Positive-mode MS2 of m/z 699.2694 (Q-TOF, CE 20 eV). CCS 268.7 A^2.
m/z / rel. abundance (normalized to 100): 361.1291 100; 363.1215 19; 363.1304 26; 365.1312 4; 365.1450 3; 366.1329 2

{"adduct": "[2M+Na]+", "formula": "C17H23ClN2O3"}
